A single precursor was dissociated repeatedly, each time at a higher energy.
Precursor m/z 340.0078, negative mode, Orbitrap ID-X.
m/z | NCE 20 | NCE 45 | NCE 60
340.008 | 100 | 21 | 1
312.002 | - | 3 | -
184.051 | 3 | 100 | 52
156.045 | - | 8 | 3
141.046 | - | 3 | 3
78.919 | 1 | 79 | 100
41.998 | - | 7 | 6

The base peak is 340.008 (C16H11BrN3O-) when the collision energy is low and 78.919 (Br-) when it is high.
Adduct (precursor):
[M-H]-
Peak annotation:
184.051 C10H6N3O-; 78.919 Br-
Formula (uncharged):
C16H12BrN3O
Structural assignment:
[nH]1nccc1-c1ccc(NC(=O)c2ccc(Br)cc2)cc1
